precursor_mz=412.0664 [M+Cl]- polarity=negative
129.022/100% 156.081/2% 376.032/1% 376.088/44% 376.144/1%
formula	C18H20ClN3O2S
precursor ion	C18H20Cl2N3O2S-
fragments	376.088 C18H19ClN3O2S-
groups	sulfonamide; benzene ring; pyrazole; aryl chloride
smiles	Cc1ccc2cc(S(=O)(=O)NCCn3nc(C)c(Cl)c3C)ccc2c1
name	N-[2-(4-chloro-3,5-dimethyl-1H-pyrazol-1-yl)ethyl]-6-methyl-2-naphthalenesulfonamide
instrument	Orbitrap ID-X
collision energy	merged NCE 15/20/60
